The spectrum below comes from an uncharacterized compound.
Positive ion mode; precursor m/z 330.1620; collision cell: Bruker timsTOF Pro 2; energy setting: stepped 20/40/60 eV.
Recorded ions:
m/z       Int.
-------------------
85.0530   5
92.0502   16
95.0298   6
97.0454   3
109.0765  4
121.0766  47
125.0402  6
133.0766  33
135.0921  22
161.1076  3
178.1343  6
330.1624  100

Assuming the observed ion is [M+H]+, M is 330.1620 - 1.0073 = 329.1547 Da.
43 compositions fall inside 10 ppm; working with C18H20FN3O2 (+2.3 ppm; RDBE 10).
Identify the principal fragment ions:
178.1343 C10H16N3+, loss of C8H5FO2
161.1076 C10H13N2+, loss of C8H8FNO2
135.0921 C8H11N2+, loss of C10H10FNO2
133.0766 C8H9N2+, loss of C10H12FNO2
125.0402 C7H6FO+, loss of C11H15N3O
121.0766 C7H9N2+, loss of C11H12FNO2
109.0765 C6H9N2+, loss of C12H12FNO2
95.0298 C6H4F+, loss of C12H17N3O2
85.0530 C4H7NO+, loss of C14H14FN2O
Portions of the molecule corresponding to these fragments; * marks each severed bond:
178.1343 *N1CCN(c2cccc(C)n2)CC1
161.1076 *CCN(CC*)c1cccc(C)n1
125.0402 *COc1ccc(F)cc1
109.0765 *N(*)c1cccc(C)n1
In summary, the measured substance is c1(C)cccc(N2CCN(C(=O)COc3ccc(F)cc3)CC2)n1, of composition C18H20FN3O2.
